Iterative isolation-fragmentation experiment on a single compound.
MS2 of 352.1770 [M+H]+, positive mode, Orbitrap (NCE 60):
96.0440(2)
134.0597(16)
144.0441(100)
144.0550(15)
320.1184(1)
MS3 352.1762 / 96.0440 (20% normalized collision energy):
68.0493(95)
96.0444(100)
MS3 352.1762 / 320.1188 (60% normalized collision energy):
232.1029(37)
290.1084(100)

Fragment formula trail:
C19H22N5O2+, minus C14H16N4O gives C5H6NO+
Molecular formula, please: C19H21N5O2. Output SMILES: CN(C)c1cncc(OC2CCN(C(=O)c3ccc4[nH]ccc4c3)C2)n1.
